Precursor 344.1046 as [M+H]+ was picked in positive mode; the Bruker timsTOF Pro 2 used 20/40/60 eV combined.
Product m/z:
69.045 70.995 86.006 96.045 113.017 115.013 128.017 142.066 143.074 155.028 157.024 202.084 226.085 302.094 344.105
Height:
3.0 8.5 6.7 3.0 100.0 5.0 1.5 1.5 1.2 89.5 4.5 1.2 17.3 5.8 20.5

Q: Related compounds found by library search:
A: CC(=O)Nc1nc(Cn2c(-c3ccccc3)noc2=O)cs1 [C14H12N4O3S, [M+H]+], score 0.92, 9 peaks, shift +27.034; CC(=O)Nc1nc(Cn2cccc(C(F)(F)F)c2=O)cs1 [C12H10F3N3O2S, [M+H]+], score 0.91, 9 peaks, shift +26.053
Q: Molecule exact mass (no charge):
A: 343.0966
Q: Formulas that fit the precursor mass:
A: C11H20Cl2FN5O2 (-1.4 ppm), C10H22N3O6PS (+1.8 ppm), C15H16F3N3OS (+2.1 ppm), C11H18N7O2PS (-2.1 ppm), C15H22NO4PS (-9.9 ppm); 82 CHNOPSFCl formulas within 10 ppm
Q: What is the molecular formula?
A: C15H16F3N3OS
Q: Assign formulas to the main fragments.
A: 302.094 C13H15F3N3S+, 155.028 C6H7N2OS+, 113.017 C4H5N2S+, 86.006 C3H4NS+
Q: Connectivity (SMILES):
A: CC(=O)Nc1nc(CNc2ccccc2CCC(F)(F)F)cs1
